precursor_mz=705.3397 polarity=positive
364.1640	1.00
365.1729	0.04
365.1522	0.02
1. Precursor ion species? [2M+Na]+
2. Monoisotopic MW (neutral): 341.1739
3. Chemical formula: C19H23N3O3
4. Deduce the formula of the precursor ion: C38H46N6NaO6+
5. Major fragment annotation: 364.1640 C19H23N3NaO3+
6. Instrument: Bruker timsTOF Pro 2
7. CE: 20 eV
8. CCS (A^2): 265.6
